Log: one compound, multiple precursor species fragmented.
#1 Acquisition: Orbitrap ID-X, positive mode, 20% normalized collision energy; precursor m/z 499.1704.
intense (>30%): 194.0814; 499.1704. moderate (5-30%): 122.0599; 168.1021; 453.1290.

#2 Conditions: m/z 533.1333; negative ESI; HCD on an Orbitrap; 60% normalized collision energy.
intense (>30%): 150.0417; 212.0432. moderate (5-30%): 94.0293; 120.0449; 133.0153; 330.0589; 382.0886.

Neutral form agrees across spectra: 498.1631 from 499.1704 as [M+H]+, 498.1639 from 533.1333 as [M+Cl]-.
Question: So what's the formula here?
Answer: C24H21F3N6O3
Question: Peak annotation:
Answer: from the [M+H]+ precursor, 453.1290 C22H16F3N6O2+; 194.0814 C10H12NO3+; 168.1021 C9H14NO2+; 122.0599 C7H8NO+
Question: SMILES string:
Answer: CCOCCn1cc(C(=O)Nc2ccc(-n3nc(-c4cccnc4)cc3C(F)(F)F)cn2)ccc1=O
